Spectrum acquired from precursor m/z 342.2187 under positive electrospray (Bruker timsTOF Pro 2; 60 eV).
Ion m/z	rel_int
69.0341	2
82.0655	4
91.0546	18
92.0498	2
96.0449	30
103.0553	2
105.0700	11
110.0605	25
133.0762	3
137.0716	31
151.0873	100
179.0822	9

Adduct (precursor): [M+H]+. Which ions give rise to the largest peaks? 179.0822 C9H11N2O2+, 151.0873 C8H11N2O+, 137.0716 C7H9N2O+, 133.0762 C8H9N2+, 110.0605 C6H8NO+, 105.0700 C8H9+, 96.0449 C5H6NO+, 82.0655 C5H8N+. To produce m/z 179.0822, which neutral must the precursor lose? C11H17N. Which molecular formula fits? C20H27N3O2. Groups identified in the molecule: amide, benzene ring, pyrimidine. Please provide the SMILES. Cc1nc(C)c(CCC(=O)NC(C)C(C)(C)c2ccccc2)c(=O)[nH]1.
